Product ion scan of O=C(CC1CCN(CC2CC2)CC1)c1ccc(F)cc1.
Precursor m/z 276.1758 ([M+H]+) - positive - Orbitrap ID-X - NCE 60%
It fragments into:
136.1120 8
134.0961 2
123.0239 41
109.0446 2
96.0805 3
82.0649 59
80.0492 2
55.0541 100
53.0385 5
44.0494 9
